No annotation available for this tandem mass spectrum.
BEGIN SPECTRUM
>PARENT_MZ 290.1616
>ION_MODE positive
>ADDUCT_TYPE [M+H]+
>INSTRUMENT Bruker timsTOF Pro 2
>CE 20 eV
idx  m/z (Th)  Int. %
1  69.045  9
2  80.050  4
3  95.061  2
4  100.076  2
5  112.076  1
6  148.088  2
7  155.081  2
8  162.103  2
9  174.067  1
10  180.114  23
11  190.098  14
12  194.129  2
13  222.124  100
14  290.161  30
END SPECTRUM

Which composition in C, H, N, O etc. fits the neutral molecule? C14H19N5O2. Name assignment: 3-cyclopropyl-5-{[(2S,4R)-2-(1H-imidazol-2-yl)-4-methoxypyrrolidin-1-yl]methyl}-1,2,4-oxadiazole. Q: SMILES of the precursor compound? c1c[nH]c(C2CC(OC)CN2Cc2nc(C3CC3)no2)n1.
